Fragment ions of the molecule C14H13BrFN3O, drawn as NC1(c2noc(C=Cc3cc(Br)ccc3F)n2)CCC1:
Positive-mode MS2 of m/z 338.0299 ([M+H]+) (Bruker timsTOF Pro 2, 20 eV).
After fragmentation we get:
  Masse 321.0042 Int. 100
  Masse 226.9506 Int. 69
  Masse 70.0659 Int. 40
  Masse 309.0041 Int. 16
  Masse 338.0309 Int. 16
  Masse 112.0873 Int. 8
  Masse 243.9773 Int. 6
  Masse 95.0610 Int. 5
  Masse 198.9562 Int. 4
  Masse 225.9666 Int. 3
